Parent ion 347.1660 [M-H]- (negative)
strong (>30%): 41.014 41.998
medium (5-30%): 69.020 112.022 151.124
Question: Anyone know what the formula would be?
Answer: C16H24N6OS
Question: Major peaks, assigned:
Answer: 69.020 CHN4-, 41.998 CNO-
Question: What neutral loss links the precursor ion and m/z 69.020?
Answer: C15H22N2OS
Question: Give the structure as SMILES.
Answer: C1CCC(CC(=O)NCCc2nc(C)cs2)(Cn2cnnn2)CC1
Question: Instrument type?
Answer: Orbitrap ID-X
Question: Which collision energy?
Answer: NCE 60
